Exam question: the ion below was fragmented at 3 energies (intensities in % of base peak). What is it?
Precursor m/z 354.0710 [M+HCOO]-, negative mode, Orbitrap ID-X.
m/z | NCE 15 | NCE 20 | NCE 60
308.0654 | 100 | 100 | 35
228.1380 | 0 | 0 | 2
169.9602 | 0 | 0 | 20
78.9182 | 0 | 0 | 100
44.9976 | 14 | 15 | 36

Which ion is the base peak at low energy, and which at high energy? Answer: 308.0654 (C15H19BrNO-) and 78.9182 (Br-), respectively.
Question: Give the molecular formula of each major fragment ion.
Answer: 308.0654 C15H19BrNO-; 78.9182 Br-
Question: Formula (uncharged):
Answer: C15H20BrNO
Question: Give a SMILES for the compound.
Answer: O=C(CCC1CCCCC1)Nc1cccc(Br)c1
Question: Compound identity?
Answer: N-(3-bromophenyl)-3-cyclohexylpropanamide
